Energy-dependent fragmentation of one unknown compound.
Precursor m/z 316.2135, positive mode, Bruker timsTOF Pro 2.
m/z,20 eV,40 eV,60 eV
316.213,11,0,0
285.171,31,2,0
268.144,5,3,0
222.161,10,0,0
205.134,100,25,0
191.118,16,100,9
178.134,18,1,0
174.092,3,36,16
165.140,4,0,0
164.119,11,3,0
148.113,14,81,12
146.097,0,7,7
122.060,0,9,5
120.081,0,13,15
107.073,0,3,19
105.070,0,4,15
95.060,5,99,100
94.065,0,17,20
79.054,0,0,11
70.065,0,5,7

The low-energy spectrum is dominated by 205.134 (C12H17N2O+), the high-energy spectrum by 95.060 (C5H7N2+).
Anyone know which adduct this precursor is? [M+H]+
What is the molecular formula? C17H25N5O
Structural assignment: CNC(=O)c1ccc(C2CCCCN2Cc2n[nH]cc2C)n1C
Library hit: N,1-dimethyl-5-{1-[(4-methyl-1H-pyrazol-3-yl)methyl]piperidin-2-yl}-1H-pyrrole-2-carboxamide
